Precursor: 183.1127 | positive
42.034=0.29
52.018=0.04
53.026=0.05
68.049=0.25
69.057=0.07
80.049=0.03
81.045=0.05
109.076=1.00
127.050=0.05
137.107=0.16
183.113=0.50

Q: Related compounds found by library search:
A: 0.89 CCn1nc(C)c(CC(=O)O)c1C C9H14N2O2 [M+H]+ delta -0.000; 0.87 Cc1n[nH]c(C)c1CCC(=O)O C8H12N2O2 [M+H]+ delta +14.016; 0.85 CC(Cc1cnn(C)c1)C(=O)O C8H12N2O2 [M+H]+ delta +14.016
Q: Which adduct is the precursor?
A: [M+H]+
Q: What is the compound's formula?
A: C9H14N2O2
Q: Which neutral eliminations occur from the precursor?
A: CH2O2 (formic acid (or H2O + CO)) to 137.107
Q: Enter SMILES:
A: Cc1n[nH]c(C)c1CC(C)C(=O)O
Q: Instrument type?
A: Orbitrap ID-X, MSn scans merged into one pseudo-MS2
Q: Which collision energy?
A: NCE 20/30/40/60 merged
